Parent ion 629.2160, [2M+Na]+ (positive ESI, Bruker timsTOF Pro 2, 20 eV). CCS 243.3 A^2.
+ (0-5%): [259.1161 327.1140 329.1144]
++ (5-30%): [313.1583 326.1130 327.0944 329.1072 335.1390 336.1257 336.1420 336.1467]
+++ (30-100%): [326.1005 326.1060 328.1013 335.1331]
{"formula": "C16H18ClN3O"}
